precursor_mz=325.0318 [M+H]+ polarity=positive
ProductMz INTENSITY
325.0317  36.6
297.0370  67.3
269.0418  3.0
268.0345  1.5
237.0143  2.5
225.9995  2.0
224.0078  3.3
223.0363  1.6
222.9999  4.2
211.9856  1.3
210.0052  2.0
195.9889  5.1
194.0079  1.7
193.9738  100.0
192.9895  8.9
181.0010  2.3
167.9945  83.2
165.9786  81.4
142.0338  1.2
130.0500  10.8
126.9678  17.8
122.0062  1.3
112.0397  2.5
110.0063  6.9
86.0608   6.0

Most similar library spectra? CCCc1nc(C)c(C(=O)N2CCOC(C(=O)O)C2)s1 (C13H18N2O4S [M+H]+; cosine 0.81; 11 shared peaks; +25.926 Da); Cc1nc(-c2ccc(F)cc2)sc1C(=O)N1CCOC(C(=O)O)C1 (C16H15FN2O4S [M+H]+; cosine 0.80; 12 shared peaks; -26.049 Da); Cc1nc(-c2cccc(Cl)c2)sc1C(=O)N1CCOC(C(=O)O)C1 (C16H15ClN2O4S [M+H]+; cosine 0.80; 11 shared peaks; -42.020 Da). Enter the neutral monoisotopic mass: 324.0238. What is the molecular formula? C13H12N2O4S2. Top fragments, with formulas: 297.0370 C12H13N2O3S2+, 193.9738 C8H4NOS2+, 167.9945 C7H6NS2+, 165.9786 C7H4NS2+, 130.0500 C5H8NO3+. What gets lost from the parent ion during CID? CO (carbon monoxide) to 297.0370. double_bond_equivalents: 9. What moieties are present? carboxylic acid; amide; morpholine; thiophene; thiazole. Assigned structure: O=C(O)C1CN(C(=O)c2cnc(-c3cccs3)s2)CCO1. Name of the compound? 4-[2-(thiophen-2-yl)-1,3-thiazole-5-carbonyl]morpholine-2-carboxylic acid. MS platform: Bruker timsTOF Pro 2. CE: 40 eV. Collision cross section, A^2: 169.4.
